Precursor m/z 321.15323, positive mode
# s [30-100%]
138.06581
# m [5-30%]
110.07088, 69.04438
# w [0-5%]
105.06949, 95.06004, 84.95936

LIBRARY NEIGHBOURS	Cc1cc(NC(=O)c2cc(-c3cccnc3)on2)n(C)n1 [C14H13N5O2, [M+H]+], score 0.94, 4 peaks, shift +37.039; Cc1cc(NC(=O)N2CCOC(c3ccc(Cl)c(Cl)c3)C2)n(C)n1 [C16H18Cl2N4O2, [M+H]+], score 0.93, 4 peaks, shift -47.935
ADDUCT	[M+H]+
CANDIDATE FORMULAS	C13H19F3N4O2 (-0.2 ppm), C12H23F3O6 (+4.0 ppm), C9H21N8O3P (-4.6 ppm); 18 CHNOPSFCl formulas within 5 ppm
FORMULA	C13H19F3N4O2
GROUPS	alcohol; urea; pyrazole; trifluoromethyl
SMILES	Cc1cc(NC(=O)N2CCCC(O)(C(F)(F)F)CC2)n(C)n1
NAME	N-(1,3-dimethyl-1H-pyrazol-5-yl)-4-hydroxy-4-(trifluoromethyl)azepane-1-carboxamide
INSTRUMENT	Orbitrap ID-X
COLLISION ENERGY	NCE 60
